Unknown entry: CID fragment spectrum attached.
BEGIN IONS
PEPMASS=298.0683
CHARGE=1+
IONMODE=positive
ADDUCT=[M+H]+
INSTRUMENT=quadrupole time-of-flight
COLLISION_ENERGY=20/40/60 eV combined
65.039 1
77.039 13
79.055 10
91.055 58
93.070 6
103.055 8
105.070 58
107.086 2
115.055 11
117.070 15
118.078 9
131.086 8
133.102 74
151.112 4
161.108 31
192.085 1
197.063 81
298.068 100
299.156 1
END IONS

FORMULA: C12H15N3O2S2
GROUPS: sulfonamide; benzene ring
SMILES: CC(C)(C)c1ccc(S(=O)(=O)Nc2nncs2)cc1
